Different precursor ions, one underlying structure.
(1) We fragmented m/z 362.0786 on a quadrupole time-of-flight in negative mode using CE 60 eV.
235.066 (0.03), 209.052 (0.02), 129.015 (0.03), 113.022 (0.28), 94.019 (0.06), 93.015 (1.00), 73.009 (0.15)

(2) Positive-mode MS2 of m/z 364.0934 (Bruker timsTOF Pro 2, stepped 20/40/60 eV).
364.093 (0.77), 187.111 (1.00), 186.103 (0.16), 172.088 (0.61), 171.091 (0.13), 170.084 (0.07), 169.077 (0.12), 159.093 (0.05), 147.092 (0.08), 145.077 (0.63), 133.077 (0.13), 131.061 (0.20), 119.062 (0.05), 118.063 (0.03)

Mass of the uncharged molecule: 363.0859 from 362.0786 as [M-H]-; 363.0861 from 364.0934 as [M+H]+.
Formula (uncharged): C17H15F2N3O2S. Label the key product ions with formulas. from the [M-H]- precursor, 113.022 C6H3F2-; 93.015 C6H2F-. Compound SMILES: Cc1cc(C)n(-c2ccccc2NS(=O)(=O)c2c(F)cccc2F)n1.
